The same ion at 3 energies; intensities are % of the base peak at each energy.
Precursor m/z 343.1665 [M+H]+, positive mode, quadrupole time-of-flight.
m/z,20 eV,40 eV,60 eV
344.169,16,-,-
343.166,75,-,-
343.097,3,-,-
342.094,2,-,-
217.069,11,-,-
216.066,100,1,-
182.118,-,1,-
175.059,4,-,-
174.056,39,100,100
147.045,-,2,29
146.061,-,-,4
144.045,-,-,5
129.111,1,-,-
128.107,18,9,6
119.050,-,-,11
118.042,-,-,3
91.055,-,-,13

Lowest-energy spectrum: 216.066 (C12H10NO3+) on top. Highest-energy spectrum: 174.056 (C10H8NO2+) on top.
Question: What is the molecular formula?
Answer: C19H22N2O4
Question: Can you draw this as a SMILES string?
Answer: Cc1ccc2c(c1)C(=O)N(CCC(=O)N1CCOC3CCCC31)C2=O
